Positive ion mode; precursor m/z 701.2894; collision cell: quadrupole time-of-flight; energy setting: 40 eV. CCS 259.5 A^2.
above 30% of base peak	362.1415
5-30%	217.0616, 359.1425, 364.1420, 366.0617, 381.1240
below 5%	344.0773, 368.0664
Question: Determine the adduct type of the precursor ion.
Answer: [2M+Na]+
Question: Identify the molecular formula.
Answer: C17H25NO4S
Question: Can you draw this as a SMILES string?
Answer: CCc1ccc(C(=O)N2CCOCC2(C)CC)cc1S(C)(=O)=O
